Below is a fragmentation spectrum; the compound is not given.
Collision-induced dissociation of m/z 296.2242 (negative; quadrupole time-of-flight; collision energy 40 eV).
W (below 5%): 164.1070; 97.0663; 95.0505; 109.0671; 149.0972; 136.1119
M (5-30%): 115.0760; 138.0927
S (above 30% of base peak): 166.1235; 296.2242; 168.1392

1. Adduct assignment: [M-H]-
2. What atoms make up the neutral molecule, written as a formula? C17H31NO3
3. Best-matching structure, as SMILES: CCC(CC)(CNC1CCC2(CCOCC2)CC1)C(=O)O
